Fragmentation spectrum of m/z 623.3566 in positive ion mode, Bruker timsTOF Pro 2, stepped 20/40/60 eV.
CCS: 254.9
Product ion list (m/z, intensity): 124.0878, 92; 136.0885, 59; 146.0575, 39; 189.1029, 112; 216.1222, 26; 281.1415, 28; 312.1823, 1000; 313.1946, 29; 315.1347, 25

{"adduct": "[2M+H]+", "neutral_mass": "311.1746", "formula": "C17H21N5O", "fragments": "312.1823 C17H22N5O+, 189.1029 C11H13N2O+, 136.0885 C7H10N3+, 124.0878 C6H10N3+", "smiles": "Cc1cnc(NCC2CC(=O)N(C)C2c2ccncc2)nc1C"}
